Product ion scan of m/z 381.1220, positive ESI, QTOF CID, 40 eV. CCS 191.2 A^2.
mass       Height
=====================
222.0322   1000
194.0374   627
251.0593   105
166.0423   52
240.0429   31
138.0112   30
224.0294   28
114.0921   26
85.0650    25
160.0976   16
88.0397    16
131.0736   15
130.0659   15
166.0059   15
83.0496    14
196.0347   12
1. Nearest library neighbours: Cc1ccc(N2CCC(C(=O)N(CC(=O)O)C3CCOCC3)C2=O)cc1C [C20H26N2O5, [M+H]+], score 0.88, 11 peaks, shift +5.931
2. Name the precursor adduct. [M+H]+
3. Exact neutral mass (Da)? 380.1139
4. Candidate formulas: C20H20F3O2P (-1.5 ppm), C18H21ClN2O5 (+2.2 ppm), C12H23ClF2N2O7 (-3.8 ppm), C16H17FN4O6 (+4.0 ppm), C14H17ClN8O3 (+9.2 ppm); 147 CHNOPSFCl formulas within 10 ppm
5. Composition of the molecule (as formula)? C18H21ClN2O5
6. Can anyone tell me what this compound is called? 2-{1-[1-(4-chlorophenyl)-2-oxopyrrolidin-3-yl]-N-(oxan-4-yl)formamido}acetic acid
7. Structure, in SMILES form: O=C(O)CN(C(=O)C1CCN(c2ccc(Cl)cc2)C1=O)C1CCOCC1
